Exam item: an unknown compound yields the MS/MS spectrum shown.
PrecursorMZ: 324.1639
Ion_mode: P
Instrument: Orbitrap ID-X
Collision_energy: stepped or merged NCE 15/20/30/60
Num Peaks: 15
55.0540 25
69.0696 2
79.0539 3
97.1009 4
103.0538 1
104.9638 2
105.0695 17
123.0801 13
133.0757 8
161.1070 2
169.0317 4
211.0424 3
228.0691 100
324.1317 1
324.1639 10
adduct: [M+H]+
neutral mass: 323.1555
precursor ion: C17H26NO3S+
fragments: 228.0691 C10H14NO3S+, 123.0801 C8H11O+, 105.0695 C8H9+, 97.1009 C7H13+, 55.0540 C4H7+
formula: C17H25NO3S
rdbe: 6
groups: amide; benzene ring
smiles: C1CCCC(NC(=O)CS(=O)(=O)c2ccc(C)c(C)c2)CC1
